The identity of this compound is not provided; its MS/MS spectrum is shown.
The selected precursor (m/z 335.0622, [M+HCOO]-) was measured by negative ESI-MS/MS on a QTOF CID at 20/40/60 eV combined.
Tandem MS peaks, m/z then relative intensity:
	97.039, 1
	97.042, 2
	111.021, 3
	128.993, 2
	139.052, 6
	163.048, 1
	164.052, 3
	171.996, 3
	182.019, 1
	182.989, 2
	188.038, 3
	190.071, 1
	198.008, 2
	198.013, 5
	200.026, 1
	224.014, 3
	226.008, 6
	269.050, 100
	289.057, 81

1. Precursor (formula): C13H14ClF2N2O4-
2. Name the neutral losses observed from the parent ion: CH2O2 (formic acid from the adduct) to 289.057
3. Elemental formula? C12H13ClF2N2O2
4. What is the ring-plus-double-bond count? 6
5. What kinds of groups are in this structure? amide; benzene ring; aryl fluoride; aryl chloride
6. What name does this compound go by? 2-[(3-chloro-4-fluorophenyl)formamido]-N-(2-fluoroethyl)propanamide
7. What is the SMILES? CC(NC(=O)c1ccc(F)c(Cl)c1)C(=O)NCCF
